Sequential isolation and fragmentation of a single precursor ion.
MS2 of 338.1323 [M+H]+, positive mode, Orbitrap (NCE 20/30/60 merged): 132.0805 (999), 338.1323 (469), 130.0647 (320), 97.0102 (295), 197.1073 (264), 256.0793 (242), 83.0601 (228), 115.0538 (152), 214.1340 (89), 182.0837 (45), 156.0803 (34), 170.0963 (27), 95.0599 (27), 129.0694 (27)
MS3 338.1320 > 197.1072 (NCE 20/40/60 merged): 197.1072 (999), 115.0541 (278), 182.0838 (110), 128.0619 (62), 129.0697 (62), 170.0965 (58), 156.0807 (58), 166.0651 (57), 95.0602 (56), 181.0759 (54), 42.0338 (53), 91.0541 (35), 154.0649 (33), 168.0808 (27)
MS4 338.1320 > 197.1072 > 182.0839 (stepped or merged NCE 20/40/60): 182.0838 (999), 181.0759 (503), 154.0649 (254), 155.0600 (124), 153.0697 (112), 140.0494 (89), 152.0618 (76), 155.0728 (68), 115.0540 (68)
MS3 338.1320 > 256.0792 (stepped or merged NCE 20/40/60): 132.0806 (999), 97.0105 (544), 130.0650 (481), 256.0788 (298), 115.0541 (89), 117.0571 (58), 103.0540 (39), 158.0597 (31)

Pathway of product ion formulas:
C19H20N3OS+ -(C6H7NOS)-> C13H13N2+ -(CH3)-> C12H10N2+
C19H20N3OS+ -(C4H6N2)-> C15H14NOS+
- Best-fit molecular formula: C19H19N3OS
- Candidate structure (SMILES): Cn1cc(C2CN(C(=O)Cc3cccs3)Cc3ccccc32)cn1
